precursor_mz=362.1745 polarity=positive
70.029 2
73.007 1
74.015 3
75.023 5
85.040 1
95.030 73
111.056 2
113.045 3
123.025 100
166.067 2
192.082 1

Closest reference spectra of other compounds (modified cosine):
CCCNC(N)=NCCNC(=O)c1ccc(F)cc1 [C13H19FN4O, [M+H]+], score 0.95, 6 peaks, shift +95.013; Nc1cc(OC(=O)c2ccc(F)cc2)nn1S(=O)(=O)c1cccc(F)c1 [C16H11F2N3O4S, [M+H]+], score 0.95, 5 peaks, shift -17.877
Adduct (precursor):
[M+H]+
What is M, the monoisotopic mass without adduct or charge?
361.1663
Predicted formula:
C16H20FN7O2
Write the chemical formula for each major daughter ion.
123.025 C7H4FO+; 95.030 C6H4F+; 75.023 C6H3+
Elucidated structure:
N1(C(=O)NC(C)c2nnnn2C)CCN(C(=O)c2cccc(F)c2)CC1
Name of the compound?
4-(3-fluorobenzoyl)-N-[1-(1-methyl-1H-1,2,3,4-tetrazol-5-yl)ethyl]piperazine-1-carboxamide
Which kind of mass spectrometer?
Bruker timsTOF Pro 2
Which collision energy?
60 eV
CCS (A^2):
174.7
